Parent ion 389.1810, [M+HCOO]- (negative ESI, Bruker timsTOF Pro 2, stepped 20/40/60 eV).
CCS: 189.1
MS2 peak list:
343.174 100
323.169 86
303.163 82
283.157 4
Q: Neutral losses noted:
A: CH2O2 (formic acid from the adduct) to 343.174
Q: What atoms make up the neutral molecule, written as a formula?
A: C16H23F3N4O
Q: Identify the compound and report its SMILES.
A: Cn1ccnc1CN1CC(F)CC1CNC(=O)C1CCC(F)(F)C1
